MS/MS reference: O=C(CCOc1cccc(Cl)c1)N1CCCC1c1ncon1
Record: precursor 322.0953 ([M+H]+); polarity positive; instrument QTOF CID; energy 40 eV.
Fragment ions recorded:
141.011	999	C7H6ClO+
70.066	431	C4H8N+
111.000	287	C6H4Cl+
140.083	265	C6H10N3O+
113.016	198	C6H6Cl+
183.022	104	C9H8ClO2+
194.093	102	C9H12N3O2+
77.039	53	C6H5+
139.006	29
95.061	27	C5H7N2+
166.062	24	C7H8N3O2+
112.087	24	C5H10N3+
97.040	22	C4H5N2O+
Ion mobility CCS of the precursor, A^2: 171.7
